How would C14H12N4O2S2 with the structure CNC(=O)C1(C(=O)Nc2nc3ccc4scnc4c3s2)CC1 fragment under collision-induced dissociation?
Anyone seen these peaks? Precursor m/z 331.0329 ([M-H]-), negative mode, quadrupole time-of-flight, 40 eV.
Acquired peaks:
Large, over 30%: 205.985 [C8H4N3S2-] | Medium, 5 to 30%: 178.974, 220.001 [C9H6N3S2-] | Small, up to 5%: 173.005, 204.978
Ion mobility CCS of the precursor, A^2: 178.3
